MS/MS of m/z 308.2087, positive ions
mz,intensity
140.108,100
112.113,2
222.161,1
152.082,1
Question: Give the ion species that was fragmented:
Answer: [M+H]+
Question: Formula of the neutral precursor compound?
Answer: C15H25N5O2
Question: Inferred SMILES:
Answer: N(CCN1CCCCCC1=O)C(=O)NC(C)Cn1ccnc1
Question: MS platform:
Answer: Bruker timsTOF Pro 2
Question: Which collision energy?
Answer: 40 eV
Question: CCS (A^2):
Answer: 169.8
